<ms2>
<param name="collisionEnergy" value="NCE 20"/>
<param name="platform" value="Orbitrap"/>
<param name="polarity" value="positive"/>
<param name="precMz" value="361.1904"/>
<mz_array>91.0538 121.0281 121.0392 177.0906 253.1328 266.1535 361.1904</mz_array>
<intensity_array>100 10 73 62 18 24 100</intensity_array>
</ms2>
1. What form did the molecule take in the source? [M+H]+
2. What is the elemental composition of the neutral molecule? C23H24N2O2
3. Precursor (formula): C23H25N2O2+
4. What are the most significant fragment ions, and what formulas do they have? 266.1535 C18H20NO+; 253.1328 C16H17N2O+; 177.0906 C11H13O2+; 121.0392 C6H5N2O+; 91.0538 C7H7+
5. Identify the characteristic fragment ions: 91.0538 = benzyl/tropylium
6. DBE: 13
7. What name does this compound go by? N-benzyl-4-(2-methylpropoxy)-N-(pyridin-2-yl)benzamide
8. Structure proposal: CC(C)COc1ccc(C(=O)N(Cc2ccccc2)c2ccccn2)cc1
